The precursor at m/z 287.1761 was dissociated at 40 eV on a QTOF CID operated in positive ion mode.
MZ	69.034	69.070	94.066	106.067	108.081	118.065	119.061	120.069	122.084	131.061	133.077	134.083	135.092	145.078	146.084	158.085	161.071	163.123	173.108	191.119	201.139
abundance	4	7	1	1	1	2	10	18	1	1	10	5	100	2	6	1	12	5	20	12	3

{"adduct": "[M+H]+", "neutral_mass": "286.1681", "precursor_ion": "C17H23N2O2+", "fragments": "191.119 C11H15N2O+; 173.108 C11H13N2+; 161.071 C9H9N2O+; 135.092 C8H11N2+; 120.069 C7H8N2+", "formula": "C17H22N2O2", "rdbe": "8", "groups": "amide; lactam; benzene ring", "smiles": "N1(C(=O)CCC2CC2)CC(C)C(=O)N(C)c2ccccc21"}
